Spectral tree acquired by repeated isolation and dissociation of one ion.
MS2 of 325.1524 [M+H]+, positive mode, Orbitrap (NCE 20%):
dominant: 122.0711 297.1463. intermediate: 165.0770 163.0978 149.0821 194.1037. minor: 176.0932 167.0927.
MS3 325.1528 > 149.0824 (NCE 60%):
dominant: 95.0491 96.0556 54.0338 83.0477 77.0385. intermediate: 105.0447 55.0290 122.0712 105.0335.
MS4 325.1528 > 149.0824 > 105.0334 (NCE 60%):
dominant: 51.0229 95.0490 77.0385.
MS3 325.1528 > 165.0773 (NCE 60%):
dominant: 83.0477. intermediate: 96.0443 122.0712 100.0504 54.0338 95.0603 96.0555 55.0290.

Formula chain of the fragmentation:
C15H17N8O+ -(C8H8N4O)-> C7H9N4+
C15H17N8O+ -(C8H8N4)-> C7H9N4O+
Q: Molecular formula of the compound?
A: C15H16N8O
Q: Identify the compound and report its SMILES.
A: O=C(Cn1nnc(-c2ccccc2)n1)NC1CCc2ncnn2C1
